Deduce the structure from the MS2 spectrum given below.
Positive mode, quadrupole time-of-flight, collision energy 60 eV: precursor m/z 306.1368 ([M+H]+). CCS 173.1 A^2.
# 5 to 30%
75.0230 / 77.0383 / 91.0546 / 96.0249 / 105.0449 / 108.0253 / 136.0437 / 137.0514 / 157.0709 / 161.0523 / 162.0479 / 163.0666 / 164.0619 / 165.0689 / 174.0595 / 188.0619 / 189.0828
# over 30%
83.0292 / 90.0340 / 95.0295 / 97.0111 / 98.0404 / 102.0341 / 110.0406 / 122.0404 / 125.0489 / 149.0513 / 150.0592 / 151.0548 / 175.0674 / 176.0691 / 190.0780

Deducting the [M+H]+ adduct from the precursor gives 306.1368 - 1.0073 = 305.1295 Da.
Exam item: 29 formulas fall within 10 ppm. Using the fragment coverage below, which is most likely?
C11H17F2N5O3 -1.4 ppm, 73%
C14H16FN5O2 +2.4 ppm, 92%
C9H17ClFN9 +5.2 ppm, 72%
C9H19N7O3S +8.2 ppm, 76%
C9H14F3N9 -9.5 ppm, 86%
Most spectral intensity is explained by C14H16FN5O2; it sits at +2.4 ppm with RDBE 9.
MS2 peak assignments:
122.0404 C7H5FN+, loss of C7H12N4O2
110.0406 C6H5FN+, loss of C8H12N4O2
95.0295 C6H4F+, loss of C8H13N5O2
90.0340 C6H4N+, loss of C8H13FN4O2
75.0230 C6H3+, loss of C8H14FN5O2
Parts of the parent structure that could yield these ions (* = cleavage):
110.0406 *Nc1cc(*)ccc1F
95.0295 *c1ccc(F)c(*)c1
Structure: CCOCC(=O)Nc1cc(-n2nnnc2C2CC2)ccc1F (C14H16FN5O2).
